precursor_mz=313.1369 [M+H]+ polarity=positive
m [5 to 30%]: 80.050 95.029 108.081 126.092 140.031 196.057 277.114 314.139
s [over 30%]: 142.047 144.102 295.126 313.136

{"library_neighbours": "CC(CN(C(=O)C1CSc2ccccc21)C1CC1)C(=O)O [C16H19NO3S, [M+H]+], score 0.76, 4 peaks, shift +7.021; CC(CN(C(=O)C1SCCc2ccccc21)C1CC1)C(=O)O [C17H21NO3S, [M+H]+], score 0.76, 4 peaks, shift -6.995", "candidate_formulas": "C15H18F2N2O3 (+3.4 ppm), C12H23Cl2FN4 (+4.0 ppm), C11H17FN8S (+4.9 ppm); 42 CHNOPSFCl formulas within 10 ppm", "formula": "C15H18F2N2O3", "fragments": "295.126 C15H17F2N2O2+, 144.102 C7H14NO2+, 142.047 C7H6F2N+", "neutral_losses": "H2O (water) to 295.126", "groups": "lactam; alcohol; tertiary amine; benzene ring; pyrrolidine; aryl fluoride", "smiles": "Fc1cccc(F)c1N1CCC(N2CC(O)CC2CO)C1=O", "instrument": "Bruker timsTOF Pro 2", "collision_energy": "stepped 20/40/60 eV", "ccs": "168.1"}
